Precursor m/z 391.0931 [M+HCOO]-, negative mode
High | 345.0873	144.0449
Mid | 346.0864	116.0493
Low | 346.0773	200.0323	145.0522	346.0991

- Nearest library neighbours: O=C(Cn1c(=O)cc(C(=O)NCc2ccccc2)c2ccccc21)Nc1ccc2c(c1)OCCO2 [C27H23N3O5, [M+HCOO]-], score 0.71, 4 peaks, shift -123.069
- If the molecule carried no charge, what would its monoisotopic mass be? 346.0929
- Neutral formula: C18H13F3N2O2
- What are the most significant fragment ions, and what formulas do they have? 345.0873 C18H12F3N2O2-; 144.0449 C9H6NO-; 116.0493 C8H6N-
- What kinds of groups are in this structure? amide; benzene ring; pyridine; trifluoromethyl
- Enter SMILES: O=C(NCc1cccc(C(F)(F)F)c1)c1cc(=O)[nH]c2ccccc12
- Which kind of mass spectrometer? Bruker timsTOF Pro 2
- Which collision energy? stepped 20/40/60 eV
- CCS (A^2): 186.9
